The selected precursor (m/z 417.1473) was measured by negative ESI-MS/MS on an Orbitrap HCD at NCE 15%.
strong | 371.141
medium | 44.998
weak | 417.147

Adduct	[M+HCOO]-
Formula	C20H21FN2O4
Precursor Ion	C21H22FN2O6-
Fragments	371.141 C20H20FN2O4-
Smiles	COc1cc(OC)cc(C(=O)NCC2CC(=O)N(c3ccc(F)cc3)C2)c1
